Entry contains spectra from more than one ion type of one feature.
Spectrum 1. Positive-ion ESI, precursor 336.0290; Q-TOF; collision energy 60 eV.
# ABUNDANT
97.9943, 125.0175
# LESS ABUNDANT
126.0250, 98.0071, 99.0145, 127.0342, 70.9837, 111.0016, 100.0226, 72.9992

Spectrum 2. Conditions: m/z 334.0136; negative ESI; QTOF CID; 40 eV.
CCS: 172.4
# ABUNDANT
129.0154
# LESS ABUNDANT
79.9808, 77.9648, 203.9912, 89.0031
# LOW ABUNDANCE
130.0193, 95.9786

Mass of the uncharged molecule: 335.0217 from 336.0290 as [M+H]+; 335.0209 from 334.0136 as [M-H]-.
1. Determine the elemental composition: C11H11F2N3O3S2
2. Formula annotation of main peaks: from the [M+H]+ precursor, 126.0250 C5H6N2S+; 111.0016 C4H3N2S+
3. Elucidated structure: NS(=O)(=O)c1cnc(NCCOc2ccc(F)c(F)c2)s1
